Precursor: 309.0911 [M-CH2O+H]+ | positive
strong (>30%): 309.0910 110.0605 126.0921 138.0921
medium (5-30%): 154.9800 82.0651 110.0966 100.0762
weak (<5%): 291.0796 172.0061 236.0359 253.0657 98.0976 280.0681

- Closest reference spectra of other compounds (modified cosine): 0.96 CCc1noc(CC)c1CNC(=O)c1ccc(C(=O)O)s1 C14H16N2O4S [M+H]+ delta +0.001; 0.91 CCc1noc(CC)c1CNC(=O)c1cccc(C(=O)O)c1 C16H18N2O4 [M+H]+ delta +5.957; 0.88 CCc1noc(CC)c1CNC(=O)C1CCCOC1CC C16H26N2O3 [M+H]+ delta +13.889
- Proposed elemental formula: C15H16ClFN4O2
- Fragment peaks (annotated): 126.0921 C7H12NO+; 110.0605 C6H8NO+; 82.0651 C5H8N+
- Inferred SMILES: CN(Cc1ccc(F)c(Cl)c1)C(=O)C1CCc2n[nH]c(=O)n2C1
- MS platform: Bruker timsTOF Pro 2
- Which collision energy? 20 eV
- CCS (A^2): 174.8
